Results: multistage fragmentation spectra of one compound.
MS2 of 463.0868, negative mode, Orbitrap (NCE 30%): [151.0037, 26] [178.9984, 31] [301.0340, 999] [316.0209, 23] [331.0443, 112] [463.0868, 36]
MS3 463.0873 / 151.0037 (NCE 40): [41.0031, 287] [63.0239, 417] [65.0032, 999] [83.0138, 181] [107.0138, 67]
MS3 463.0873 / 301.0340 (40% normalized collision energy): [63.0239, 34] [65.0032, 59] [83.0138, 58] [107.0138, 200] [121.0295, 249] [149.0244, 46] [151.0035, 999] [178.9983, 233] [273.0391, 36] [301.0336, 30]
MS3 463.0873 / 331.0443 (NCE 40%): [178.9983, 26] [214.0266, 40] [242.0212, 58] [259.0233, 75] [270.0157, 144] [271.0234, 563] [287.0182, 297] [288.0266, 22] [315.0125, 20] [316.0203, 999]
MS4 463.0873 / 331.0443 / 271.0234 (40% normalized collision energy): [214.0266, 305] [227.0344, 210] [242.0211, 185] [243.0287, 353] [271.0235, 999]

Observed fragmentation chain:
C21H19O12-, minus C6H10O5 gives C15H9O7-
C21H19O12-, minus C5H8O4 gives C16H11O8-, minus C2H4O2 gives C14H7O6-
adduct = [M-H]-
formula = C21H20O12
smiles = O=c1c(O)c(-c2ccc(O)c(OC3OC(CO)C(O)C(O)C3O)c2)oc2cc(O)cc(O)c12
name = quercetin-3'-glucoside
reported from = Gossypium hirsutum, Gossypium arboreum
